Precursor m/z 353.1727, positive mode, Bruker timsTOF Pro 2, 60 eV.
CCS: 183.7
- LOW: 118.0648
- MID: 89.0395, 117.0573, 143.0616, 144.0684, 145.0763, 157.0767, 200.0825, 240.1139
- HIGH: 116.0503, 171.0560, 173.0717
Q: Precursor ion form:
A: [M+H]+
Q: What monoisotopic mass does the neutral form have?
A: 352.1648
Q: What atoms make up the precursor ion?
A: C18H21N6O2+
Q: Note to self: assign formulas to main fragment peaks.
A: 240.1139 C14H14N3O+; 200.0825 C11H10N3O+; 173.0717 C10H9N2O+; 171.0560 C10H7N2O+; 145.0763 C9H9N2+; 144.0684 C9H8N2+; 143.0616 C9H7N2+
Q: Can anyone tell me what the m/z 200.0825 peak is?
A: C11H10N3O+
Q: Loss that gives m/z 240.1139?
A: C4H7N3O
Q: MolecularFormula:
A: C18H20N6O2
Q: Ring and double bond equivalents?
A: 12
Q: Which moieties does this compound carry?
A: amide; methoxy; benzene ring; pyrrolidine; imidazole
Q: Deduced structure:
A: COC1CN(C(=O)c2cncn2-c2ccccc2)CC1c1cn(C)nn1
